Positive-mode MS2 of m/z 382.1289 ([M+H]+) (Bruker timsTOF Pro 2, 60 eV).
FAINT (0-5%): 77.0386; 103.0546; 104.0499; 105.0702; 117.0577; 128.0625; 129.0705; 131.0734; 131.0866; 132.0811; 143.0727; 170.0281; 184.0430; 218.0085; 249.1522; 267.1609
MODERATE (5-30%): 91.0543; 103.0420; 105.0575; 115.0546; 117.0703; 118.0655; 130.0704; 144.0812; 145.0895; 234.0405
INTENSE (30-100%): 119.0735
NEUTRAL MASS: 381.1210
DIAGNOSTIC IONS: 91.0543 = benzyl/tropylium
FORMULA: C19H21F2NO3S
SMILES: O=S(=O)(c1ccc(N2CCC(c3ccccc3)C(CO)C2)cc1)C(F)F
